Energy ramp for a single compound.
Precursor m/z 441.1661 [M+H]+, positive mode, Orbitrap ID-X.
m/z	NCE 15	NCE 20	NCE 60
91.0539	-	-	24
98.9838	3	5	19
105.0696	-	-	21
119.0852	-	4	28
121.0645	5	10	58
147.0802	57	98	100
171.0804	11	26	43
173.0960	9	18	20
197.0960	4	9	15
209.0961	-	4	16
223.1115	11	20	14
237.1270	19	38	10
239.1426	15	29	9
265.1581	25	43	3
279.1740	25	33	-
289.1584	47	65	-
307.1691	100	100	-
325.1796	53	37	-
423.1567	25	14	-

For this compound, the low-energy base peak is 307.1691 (C21H23O2+) and the high-energy base peak is 147.0802 (C10H11O+).
{"fragments": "423.1567 C21H28O7P+; 325.1796 C21H25O3+; 307.1691 C21H23O2+; 289.1584 C21H21O+; 279.1740 C20H23O+; 265.1581 C19H21O+; 239.1426 C17H19O+; 237.1270 C17H17O+", "formula": "C21H29O8P", "class": "Lipids and lipid-like molecules > Steroids and steroid derivatives > Pregnane steroids", "smiles": "CC12C=CC(=O)C=C1CCC1C2C(O)CC2(C)C1CCC2(O)C(=O)COP(=O)(O)O", "name": "Prednisolone phosphate"}
